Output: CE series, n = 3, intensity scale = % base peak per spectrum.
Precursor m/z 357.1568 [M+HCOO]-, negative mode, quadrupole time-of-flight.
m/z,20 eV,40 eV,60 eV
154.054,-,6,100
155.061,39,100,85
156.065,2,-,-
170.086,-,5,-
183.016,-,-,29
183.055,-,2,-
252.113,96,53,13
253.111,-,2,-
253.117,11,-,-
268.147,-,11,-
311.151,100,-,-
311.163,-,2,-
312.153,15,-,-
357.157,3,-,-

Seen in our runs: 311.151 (C17H19N4O2-) tops the low-energy scan, 154.054 (C10H6N2-) tops the high-energy scan.
{"fragments": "311.151 C17H19N4O2-; 268.147 C16H18N3O-; 252.113 C15H14N3O-; 155.061 C10H7N2-; 154.054 C10H6N2-", "formula": "C17H20N4O2", "smiles": "c1ccc2c(C#N)c(CN3CCCC(O)(CC(N)=O)C3)cn2c1"}
